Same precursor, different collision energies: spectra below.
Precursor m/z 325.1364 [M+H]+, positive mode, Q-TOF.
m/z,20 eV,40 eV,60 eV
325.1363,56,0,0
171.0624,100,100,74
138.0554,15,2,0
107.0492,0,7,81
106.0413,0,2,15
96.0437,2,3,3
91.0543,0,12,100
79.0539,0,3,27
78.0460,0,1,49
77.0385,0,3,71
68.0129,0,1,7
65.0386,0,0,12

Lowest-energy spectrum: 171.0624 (C9H9F2O+) on top. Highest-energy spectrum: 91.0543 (C7H7+) on top.
{"fragments": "171.0624 C9H9F2O+; 138.0554 C7H8NO2+; 107.0492 C7H7O+; 106.0413 C7H6O+; 91.0543 C7H7+; 79.0539 C6H7+; 78.0460 C6H6+; 77.0385 C6H5+", "formula": "C16H18F2N2O3", "smiles": "CCc1noc(C)c1C(=O)NCc1cccc(OCC(F)F)c1", "name": "N-{[3-(2,2-difluoroethoxy)phenyl]methyl}-3-ethyl-5-methyl-1,2-oxazole-4-carboxamide"}
